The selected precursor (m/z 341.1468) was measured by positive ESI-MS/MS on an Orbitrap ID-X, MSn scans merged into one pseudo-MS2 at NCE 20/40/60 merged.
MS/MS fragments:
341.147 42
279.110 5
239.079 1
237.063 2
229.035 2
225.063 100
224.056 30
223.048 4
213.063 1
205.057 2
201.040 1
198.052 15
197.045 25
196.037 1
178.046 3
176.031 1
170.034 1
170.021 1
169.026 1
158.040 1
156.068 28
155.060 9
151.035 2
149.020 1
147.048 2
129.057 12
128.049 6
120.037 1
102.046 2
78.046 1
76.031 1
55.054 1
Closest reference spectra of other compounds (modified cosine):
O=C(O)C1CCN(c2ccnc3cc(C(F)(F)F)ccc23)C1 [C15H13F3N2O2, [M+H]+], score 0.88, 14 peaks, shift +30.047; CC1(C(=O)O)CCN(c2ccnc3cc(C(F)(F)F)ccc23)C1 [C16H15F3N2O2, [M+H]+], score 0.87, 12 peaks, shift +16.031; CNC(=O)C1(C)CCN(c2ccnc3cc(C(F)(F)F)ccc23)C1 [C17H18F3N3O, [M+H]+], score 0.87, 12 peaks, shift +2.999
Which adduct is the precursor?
[M+H]+
Candidate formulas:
C17H19F3N2O2 (-1.0 ppm), C8H21F4N6O2P (-1.3 ppm), C9H22Cl2N10 (-3.2 ppm); 31 CHNOPSFCl formulas within 5 ppm
Which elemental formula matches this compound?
C17H19F3N2O2
Best-matching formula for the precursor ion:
C17H20F3N2O2+
Rings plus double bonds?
8
SMILES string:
OCCOC1CCN(c2ccnc3cc(C(F)(F)F)ccc23)CC1
